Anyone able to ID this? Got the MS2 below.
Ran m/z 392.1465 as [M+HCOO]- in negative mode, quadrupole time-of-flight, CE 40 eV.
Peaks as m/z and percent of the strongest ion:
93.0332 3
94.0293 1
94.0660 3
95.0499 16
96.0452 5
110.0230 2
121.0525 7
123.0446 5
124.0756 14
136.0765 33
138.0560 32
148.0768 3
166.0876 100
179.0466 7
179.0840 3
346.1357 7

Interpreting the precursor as [M+HCOO]- gives M = 392.1465 - 44.9982, i.e. 347.1483 Da.
10 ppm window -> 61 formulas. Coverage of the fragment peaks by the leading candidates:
C13H17F4N7 +0.4 ppm, 100%
C17H21N3O5 +0.5 ppm, 97%
C14H22FN3O6 -2.8 ppm, 100%
C11H22N7O4P +3.5 ppm, 100%
C10H18FN9O4 +5.0 ppm, 100%
Both C17H21N3O5 and C13H17F4N7 annotate the same product ions, yet the formula is C17H21N3O5 (+0.5 ppm, RDBE 9).
Given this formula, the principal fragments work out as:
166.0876 C9H12NO2-, loss of C9H10N2O5
138.0560 C7H8NO2-, loss of C11H14N2O5
136.0765 C8H10NO-, loss of C10H12N2O6
124.0756 C7H10NO-, loss of C11H12N2O6
95.0499 C6H7O-, loss of C12H15N3O6
The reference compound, Cc1ccc(C2COCCN2C(=O)NCCNC(=O)c2ccco2)o1, has the formula C17H21N3O5.
